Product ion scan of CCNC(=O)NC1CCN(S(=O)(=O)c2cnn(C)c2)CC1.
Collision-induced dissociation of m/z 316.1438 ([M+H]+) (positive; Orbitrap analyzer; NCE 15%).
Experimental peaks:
Peak	m/z	height	Ion
1	46.065	16	C2H8N+
2	145.007	4	C4H5N2O2S+
3	174.033	12	C5H8N3O2S+
4	228.080	43	C9H14N3O2S+
5	245.107	100	C9H17N4O2S+
6	271.086	7	C10H15N4O3S+
7	316.143	4	C12H22N5O3S+
